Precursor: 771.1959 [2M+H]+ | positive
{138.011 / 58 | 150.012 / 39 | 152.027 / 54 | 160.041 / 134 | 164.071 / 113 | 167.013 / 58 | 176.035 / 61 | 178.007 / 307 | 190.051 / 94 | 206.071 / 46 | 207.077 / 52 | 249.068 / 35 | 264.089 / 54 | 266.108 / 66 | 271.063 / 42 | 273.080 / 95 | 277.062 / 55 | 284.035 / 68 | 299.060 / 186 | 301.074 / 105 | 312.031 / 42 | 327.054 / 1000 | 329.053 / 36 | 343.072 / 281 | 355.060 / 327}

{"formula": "C18H16ClN5O3", "smiles": "CNC(=O)c1ccc(OC)c(NC(=O)c2cn(-c3ccccc3Cl)nn2)c1", "instrument": "Bruker timsTOF Pro 2", "collision_energy": "60 eV", "ccs": "266.8"}
